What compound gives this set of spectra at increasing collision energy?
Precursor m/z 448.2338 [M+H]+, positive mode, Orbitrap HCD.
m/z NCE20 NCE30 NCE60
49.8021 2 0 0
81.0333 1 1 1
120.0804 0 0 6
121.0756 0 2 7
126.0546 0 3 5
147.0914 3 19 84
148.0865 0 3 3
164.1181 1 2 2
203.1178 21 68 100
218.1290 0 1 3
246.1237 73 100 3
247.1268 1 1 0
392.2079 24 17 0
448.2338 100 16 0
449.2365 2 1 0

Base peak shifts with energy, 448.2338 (C25H30N5O3+) first, then 203.1178 (C12H15N2O+) at the top of the ramp.
formula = C25H29N5O3
smiles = CCC(=O)N1CCc2cc(N3CC(C(=O)N4CCN(c5ccccn5)CC4)CC3=O)ccc21
name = 1-(1-PROPANOYL-2,3-DIHYDRO-1H-INDOL-5-YL)-4-[4-(PYRIDIN-2-YL)PIPERAZINE-1-CARBONYL]PYRROLIDIN-2-ONE
